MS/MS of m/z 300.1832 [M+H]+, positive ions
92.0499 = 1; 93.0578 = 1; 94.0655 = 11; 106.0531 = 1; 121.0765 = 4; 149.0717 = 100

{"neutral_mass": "299.1746", "formula": "C16H21N5O", "groups": "amide, pyridine, pyrrolidine, imidazole", "smiles": "CN(C)c1ccc(C(=O)N2CCC(c3nccn3C)C2)cn1", "instrument": "Bruker timsTOF Pro 2", "collision_energy": "40 eV"}
